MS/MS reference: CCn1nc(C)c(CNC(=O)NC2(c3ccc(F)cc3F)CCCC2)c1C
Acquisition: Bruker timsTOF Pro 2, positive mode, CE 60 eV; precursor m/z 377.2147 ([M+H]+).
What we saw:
productMz: 82.066; height: 21
productMz: 95.061; height: 22
productMz: 96.069; height: 24
productMz: 97.077; height: 110
productMz: 108.069; height: 21
productMz: 109.077; height: 999
productMz: 123.092; height: 58
productMz: 125.108; height: 234
productMz: 127.036; height: 315
productMz: 137.108; height: 640
productMz: 152.083; height: 92
productMz: 180.114; height: 369
CCS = 183.2
